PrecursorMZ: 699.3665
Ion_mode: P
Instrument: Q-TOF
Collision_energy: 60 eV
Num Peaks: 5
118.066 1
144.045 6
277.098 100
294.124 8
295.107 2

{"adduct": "[2M+H]+", "formula": "C21H23N3O2", "smiles": "CC(C)(C)NC(=O)c1cccc(CNC(=O)c2ccc3[nH]ccc3c2)c1", "name": "N-{[3-(tert-butylcarbamoyl)phenyl]methyl}-1H-indole-5-carboxamide"}
